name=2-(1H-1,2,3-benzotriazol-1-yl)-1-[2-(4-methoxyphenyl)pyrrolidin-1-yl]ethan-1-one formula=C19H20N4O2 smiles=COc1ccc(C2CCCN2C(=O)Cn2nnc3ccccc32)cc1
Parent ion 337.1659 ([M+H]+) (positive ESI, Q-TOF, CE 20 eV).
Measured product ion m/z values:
{"msms": [[70.0653, 8, "C4H8N+"], [111.0680, 3], [121.0652, 6, "C8H9O+"], [161.0967, 22, "C11H13O+"], [173.1073, 3], [212.1076, 3], [218.1181, 25, "C13H16NO2+"], [264.1392, 3], [281.1645, 4], [309.1602, 8], [337.1664, 100, "C19H21N4O2+"]]}
